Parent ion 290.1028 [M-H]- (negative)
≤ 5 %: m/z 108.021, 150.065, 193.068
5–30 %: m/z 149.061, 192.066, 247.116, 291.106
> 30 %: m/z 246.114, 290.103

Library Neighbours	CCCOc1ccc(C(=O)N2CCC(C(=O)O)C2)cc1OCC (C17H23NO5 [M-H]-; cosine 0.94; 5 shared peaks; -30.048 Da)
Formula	C15H17NO5
Precursor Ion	C15H16NO5-
Rdbe	8
Groups	carboxylic acid; amide; benzene ring; pyrrolidine
Smiles	O=C(O)C1CCN(C(=O)c2ccc3c(c2)OCCCO3)C1
Instrument	Bruker timsTOF Pro 2
Collision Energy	stepped 20/40/60 eV
Ccs	179.0
